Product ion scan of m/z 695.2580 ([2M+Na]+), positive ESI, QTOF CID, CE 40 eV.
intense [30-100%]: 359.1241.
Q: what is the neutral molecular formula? C17H16N6O2.
